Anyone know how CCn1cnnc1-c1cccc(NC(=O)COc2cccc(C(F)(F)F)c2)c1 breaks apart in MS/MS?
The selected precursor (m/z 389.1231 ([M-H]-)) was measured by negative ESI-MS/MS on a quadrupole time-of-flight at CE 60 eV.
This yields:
[121.0081] 0.03
[141.0154] 0.05
[161.0215] 1.00
[273.0648] 0.03
[301.0687] 0.08
[303.0867] 0.05
